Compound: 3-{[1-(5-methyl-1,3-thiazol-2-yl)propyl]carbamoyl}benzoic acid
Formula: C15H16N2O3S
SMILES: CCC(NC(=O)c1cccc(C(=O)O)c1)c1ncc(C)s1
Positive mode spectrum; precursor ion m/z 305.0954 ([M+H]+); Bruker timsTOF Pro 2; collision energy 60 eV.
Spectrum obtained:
high (30-100%): [112.022 [C5H6NS+],73.011,140.053 [C7H10NS+],121.029 [C7H5O2+]]
mid (5-30%): [85.010,100.022 [C4H6NS+],65.039,149.024 [C8H5O3+],93.034 [C6H5O+],106.066 [C7H8N+],72.003,68.049 [C4H6N+],70.995,75.007]
low (0-5%): [80.049,114.017]
Ion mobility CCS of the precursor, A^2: 173.1
